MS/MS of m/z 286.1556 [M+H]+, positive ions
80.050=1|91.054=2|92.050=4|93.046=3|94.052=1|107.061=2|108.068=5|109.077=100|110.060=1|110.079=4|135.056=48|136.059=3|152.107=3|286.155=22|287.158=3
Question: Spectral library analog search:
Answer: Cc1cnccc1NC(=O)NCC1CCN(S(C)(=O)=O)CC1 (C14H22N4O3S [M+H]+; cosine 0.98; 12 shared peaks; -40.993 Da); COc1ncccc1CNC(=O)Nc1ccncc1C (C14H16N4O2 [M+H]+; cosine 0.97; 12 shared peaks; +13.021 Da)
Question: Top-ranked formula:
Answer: C16H19N3O2
Question: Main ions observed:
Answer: 135.056 C7H7N2O+, 109.077 C6H9N2+, 108.068 C6H8N2+, 92.050 C6H6N+
Question: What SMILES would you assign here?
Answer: Cc1cnccc1NC(=O)NCC(O)Cc1ccccc1
Question: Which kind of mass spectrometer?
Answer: Bruker timsTOF Pro 2
Question: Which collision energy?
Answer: 20/40/60 eV combined
Question: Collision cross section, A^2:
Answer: 172.0
